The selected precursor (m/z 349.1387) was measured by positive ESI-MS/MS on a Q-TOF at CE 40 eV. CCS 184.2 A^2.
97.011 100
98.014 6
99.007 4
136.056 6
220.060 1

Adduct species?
[M+H]+
Formula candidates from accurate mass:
C18H21FN2O2S (+1.9 ppm), C17H20N2O6 (-2.0 ppm), C17H23ClF2O3 (+3.0 ppm), C11H26Cl2N4O4 (-4.8 ppm), C10H20ClF3N6O2 (+7.4 ppm); 86 CHNOPSFCl formulas within 10 ppm
Provide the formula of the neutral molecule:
C18H21FN2O2S
Best-matching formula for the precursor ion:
C18H22FN2O2S+
Which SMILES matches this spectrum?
O=C(CN(Cc1cccs1)c1ccc(F)cc1)NC1CCOCC1
